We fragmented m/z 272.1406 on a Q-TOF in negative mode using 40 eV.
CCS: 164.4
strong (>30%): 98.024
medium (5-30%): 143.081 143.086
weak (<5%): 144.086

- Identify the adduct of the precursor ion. [M-H]-
- Which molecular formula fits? C15H19N3O2
- Which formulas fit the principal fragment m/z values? 143.081 C6H11N2O2-; 98.024 C4H4NO2-
- Ring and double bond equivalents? 8
- Elucidated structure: CC(=O)NC(Cc1c[nH]c2ccccc12)C(=O)N(C)C
